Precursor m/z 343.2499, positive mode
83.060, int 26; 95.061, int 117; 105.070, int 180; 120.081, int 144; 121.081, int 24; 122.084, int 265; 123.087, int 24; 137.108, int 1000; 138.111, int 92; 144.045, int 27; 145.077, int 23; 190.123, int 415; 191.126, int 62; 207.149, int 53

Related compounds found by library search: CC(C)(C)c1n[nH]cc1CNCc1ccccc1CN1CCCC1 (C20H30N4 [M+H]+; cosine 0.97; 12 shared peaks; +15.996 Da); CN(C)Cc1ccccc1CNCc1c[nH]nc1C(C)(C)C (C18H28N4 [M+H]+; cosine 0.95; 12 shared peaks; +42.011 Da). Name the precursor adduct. [M+H]+. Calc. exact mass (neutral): 342.2420. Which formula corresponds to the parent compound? C20H30N4O. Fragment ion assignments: 190.123 C12H16NO+; 137.108 C8H13N2+; 122.084 C7H10N2+; 120.081 C8H10N+; 105.070 C8H9+. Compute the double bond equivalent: 8. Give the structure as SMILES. CC(C)(C)c1n[nH]cc1CNCc1ccccc1CN1CCOCC1. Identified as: [(3-tert-butyl-1H-pyrazol-4-yl)methyl]({2-[(morpholin-4-yl)methyl]phenyl}methyl)amine. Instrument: Bruker timsTOF Pro 2. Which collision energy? 40 eV. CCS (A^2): 181.8.
